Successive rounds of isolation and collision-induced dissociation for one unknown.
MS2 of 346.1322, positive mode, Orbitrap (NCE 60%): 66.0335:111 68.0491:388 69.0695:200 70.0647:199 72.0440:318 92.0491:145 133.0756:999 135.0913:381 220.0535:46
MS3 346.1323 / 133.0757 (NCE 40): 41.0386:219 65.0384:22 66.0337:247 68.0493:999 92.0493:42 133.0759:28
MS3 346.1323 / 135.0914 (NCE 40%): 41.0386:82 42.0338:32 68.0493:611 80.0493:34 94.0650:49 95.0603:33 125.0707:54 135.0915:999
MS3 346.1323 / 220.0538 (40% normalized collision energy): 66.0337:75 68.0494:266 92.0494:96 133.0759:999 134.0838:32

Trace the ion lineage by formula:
C16H20N5O2S+, minus C8H11N3O2S gives C8H9N2+
C16H20N5O2S+, minus C8H9N3O2S gives C8H11N2+
- Ion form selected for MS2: [M+H]+
- Formula: C16H19N5O2S
- What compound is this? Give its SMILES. Cc1cc(C(=O)Nc2nc(C)c(C(=O)N(C)C)s2)nc(C2CC2)n1
